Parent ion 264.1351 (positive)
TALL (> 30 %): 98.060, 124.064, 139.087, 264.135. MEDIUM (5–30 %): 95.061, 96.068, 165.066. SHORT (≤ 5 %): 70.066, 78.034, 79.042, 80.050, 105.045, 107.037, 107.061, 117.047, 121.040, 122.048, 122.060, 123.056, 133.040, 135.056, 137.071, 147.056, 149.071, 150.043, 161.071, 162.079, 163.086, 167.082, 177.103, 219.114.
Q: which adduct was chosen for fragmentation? [M+H]+
MolecularFormula: C13H17N3O3
Can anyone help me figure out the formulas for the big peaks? 165.066 C8H9N2O2+; 150.043 C7H6N2O2+; 139.087 C7H11N2O+; 124.064 C6H8N2O+; 98.060 C5H8NO+; 96.068 C5H8N2+; 95.061 C5H7N2+; 70.066 C4H8N+
Structure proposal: C1(=O)CCCC(C(=O)Nc2ccc(OC)nc2C)N1
Instrument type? Bruker timsTOF Pro 2
Collision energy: 20/40/60 eV combined
CCS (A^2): 162.2
